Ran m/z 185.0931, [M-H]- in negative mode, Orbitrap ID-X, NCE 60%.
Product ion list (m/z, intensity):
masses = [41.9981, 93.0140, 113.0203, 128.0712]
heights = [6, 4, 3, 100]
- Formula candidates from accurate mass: C8H14N2O3 (-0.4 ppm)
- What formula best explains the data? C8H14N2O3
- PRECURSOR_FORMULA: C8H13N2O3-
- Anyone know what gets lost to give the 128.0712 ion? C2H3NO
- Resolved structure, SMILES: CNC(=O)NC1(C(=O)O)CCCC1
